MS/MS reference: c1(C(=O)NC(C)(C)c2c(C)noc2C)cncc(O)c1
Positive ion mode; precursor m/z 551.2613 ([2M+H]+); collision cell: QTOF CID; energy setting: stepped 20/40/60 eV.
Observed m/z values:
96.046 4
97.064 5
139.052 63
224.129 6
276.134 100
